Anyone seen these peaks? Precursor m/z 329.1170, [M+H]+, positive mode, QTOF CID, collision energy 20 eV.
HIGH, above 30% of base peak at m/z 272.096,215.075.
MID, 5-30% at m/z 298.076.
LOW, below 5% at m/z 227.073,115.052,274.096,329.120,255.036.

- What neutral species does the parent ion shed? CH5N (methylamine) to 298.076
- What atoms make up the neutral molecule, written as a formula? C14H18ClFN4O2
- SMILES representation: Fc1ccc(N2CCN(C(=O)CNC(=O)NC)CC2)c(Cl)c1
